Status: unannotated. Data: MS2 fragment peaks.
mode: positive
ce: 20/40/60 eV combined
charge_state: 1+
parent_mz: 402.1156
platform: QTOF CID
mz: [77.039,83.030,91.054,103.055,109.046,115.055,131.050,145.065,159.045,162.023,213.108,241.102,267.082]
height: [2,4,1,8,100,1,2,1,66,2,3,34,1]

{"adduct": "[M+H]+", "neutral_mass": "401.1097", "precursor_ion": "C21H21FNO4S+", "fragments": "109.046 C7H6F+; 103.055 C8H7+", "diagnostic_ions": "109.046 = fluorobenzyl", "formula": "C21H20FNO4S", "rdbe": "12", "groups": "amide, benzene ring, furan, aryl fluoride", "smiles": "Cc1c(C(=O)N(Cc2ccccc2F)C2CCS(=O)(=O)C2)oc2ccccc12"}
